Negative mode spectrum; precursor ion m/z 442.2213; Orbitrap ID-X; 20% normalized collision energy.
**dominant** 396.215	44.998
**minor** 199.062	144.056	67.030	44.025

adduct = [M+HCOO]-
formula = C20H27N7O2
precursor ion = C21H28N7O4-
fragments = 396.215 C20H26N7O2-; 199.062 C10H7N4O-; 67.030 C3H3N2-
neutral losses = CH2O2 (formic acid from the adduct) to 396.215
smiles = O=C(CN1CCN(C(=O)NCc2cccnc2-n2ccnc2)CC1)N1CCCC1
